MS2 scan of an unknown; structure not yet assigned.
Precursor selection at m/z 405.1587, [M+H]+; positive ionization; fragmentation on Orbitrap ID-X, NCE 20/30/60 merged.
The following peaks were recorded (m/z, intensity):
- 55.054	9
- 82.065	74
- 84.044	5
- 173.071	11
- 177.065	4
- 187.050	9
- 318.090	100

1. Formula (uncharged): C19H24N4O4S
2. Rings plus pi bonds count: 10
3. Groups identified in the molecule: sulfonamide, benzene ring, piperidine, morpholine
4. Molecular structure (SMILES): O=c1ccc(-c2ccccc2)nn1C1CCN(S(=O)(=O)N2CCOCC2)CC1
